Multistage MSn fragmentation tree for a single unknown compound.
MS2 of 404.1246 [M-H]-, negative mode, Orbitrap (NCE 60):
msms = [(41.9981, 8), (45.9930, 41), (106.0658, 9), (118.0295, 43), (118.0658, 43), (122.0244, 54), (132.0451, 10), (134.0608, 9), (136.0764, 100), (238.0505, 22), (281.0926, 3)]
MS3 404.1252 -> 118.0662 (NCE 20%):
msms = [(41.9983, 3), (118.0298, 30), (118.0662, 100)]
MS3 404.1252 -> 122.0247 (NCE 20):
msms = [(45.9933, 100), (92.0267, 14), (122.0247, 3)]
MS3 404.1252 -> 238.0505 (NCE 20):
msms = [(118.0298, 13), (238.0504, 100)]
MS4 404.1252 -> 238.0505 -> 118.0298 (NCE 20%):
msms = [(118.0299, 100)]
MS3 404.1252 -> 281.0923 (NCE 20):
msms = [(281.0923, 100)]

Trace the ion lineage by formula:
C22H18N3O5- -(C14H10N2O5)-> C8H8N-
C22H18N3O5- -(C16H14N2O3)-> C6H4NO2-
C22H18N3O5- -(C8H10N2O2)-> C14H8NO3- -(C7H4O2)-> C7H4NO-
C22H18N3O5- -(C6H5NO2)-> C16H13N2O3-
formula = C22H19N3O5
smiles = O=C(Nc1ccccc1C(=O)Nc1ccc(CCO)cc1)c1ccc([N+](=O)[O-])cc1
